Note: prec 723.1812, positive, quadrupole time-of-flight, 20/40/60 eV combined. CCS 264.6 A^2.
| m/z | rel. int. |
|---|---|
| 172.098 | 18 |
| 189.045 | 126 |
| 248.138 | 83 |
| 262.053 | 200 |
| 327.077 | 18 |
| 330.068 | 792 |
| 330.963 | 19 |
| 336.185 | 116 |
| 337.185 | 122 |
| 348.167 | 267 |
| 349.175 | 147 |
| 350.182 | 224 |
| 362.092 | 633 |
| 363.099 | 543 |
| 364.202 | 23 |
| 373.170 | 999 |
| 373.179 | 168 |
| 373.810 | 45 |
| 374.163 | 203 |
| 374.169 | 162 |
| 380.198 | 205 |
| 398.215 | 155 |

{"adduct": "[2M+H]+", "formula": "C17H13F2N3O4", "smiles": "COC(=O)c1n[nH]c2ccc(NC(=O)c3ccc(OC(F)F)cc3)cc12"}
